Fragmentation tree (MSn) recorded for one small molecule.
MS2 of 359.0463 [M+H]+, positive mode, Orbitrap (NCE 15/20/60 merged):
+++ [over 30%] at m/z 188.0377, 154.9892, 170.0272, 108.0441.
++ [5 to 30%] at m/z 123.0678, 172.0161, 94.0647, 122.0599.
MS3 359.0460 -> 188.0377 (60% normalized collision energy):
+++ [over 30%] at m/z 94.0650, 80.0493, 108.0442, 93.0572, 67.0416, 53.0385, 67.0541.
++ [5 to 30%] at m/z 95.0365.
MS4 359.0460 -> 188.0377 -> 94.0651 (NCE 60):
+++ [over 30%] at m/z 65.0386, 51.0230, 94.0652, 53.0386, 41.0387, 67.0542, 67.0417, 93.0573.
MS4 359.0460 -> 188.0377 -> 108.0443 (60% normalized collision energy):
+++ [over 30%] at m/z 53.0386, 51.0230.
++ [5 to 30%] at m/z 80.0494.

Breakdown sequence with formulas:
C14H16ClN2O5S+ -(C7H6ClNO2)-> C7H10NO3S+ -(CH2O3S)-> C6H8N+
C14H16ClN2O5S+ -(C7H6ClNO2)-> C7H10NO3S+ -(CH4O2S)-> C6H6NO+
Molecular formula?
C14H15ClN2O5S
Suggested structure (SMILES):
NC(=O)C1CCS(=O)(=O)C12CN(C(=O)c1ccc(Cl)c(O)c1)C2
